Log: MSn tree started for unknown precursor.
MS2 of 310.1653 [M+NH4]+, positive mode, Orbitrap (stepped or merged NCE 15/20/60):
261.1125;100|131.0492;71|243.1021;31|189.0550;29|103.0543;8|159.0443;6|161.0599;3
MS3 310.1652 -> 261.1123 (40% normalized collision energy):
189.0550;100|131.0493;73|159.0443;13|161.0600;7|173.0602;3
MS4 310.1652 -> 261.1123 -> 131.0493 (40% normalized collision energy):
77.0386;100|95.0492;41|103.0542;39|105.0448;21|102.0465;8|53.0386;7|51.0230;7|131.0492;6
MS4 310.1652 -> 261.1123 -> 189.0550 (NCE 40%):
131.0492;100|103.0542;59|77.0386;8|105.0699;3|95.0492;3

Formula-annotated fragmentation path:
C16H24NO5+ -(CH7NO)-> C15H17O4+ -(C6H10O3)-> C9H7O+
C16H24NO5+ -(CH7NO)-> C15H17O4+ -(C4H8O)-> C11H9O3+
{"formula": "C16H20O5", "np_class": "Shikimates and Phenylpropanoids > Coumarins > Simple coumarins", "smiles": "COc1ccc2ccc(=O)oc2c1CC(O)C(C)(C)OC", "name": "8-(2-hydroxy-3-methoxy-3-methylbutyl)-7-methoxychromen-2-one", "reported_from": "Murraya paniculata"}
